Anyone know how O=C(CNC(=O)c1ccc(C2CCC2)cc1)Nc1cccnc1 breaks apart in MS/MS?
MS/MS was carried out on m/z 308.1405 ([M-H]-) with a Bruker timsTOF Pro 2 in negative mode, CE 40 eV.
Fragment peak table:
{"mz_array": [93.046,103.055,142.066,157.053,158.060,186.056,214.087,280.112],
 "intensity_array": [100,5,53,3,2,71,5,4],
 "ion": ["C5H5N2-","C8H7-","C10H8N-","C10H7NO-","C10H8NO-","C11H8NO2-","C13H12NO2-",""]}
CCS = 185.9
